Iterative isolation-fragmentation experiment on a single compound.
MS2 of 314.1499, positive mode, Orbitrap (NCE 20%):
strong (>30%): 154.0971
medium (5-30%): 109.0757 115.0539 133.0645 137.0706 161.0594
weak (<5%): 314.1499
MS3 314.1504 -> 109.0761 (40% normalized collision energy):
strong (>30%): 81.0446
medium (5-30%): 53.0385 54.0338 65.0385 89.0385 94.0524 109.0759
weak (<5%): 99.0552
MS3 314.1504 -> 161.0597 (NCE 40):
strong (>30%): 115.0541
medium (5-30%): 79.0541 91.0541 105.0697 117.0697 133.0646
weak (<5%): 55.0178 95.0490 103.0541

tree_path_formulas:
C17H20N3O3+ -(C11H11NO3)-> C6H9N2+
C17H20N3O3+ -(C7H11N3O)-> C10H9O2+
Q: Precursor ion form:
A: [M+H]+
Q: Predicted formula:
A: C17H19N3O3
Q: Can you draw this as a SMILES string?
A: CCn1ccc(CC(=O)NC2CC(C(=O)O)c3ccccc32)n1
